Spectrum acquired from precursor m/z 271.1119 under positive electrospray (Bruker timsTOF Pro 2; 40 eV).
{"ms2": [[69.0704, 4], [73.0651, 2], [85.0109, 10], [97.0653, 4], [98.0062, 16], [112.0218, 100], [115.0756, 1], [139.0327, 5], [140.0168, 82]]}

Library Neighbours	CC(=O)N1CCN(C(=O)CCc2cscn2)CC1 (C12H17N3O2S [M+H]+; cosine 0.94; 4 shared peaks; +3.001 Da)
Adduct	[M+H]+
Formula	C12H18N2O3S
Fragments	140.0168 C6H6NOS+, 139.0327 C6H7N2S+, 112.0218 C5H6NS+, 98.0062 C4H4NS+, 97.0653 C6H9O+, 69.0704 C5H9+
Smiles	CC(C)(CCC(=O)O)NC(=O)CCc1cscn1
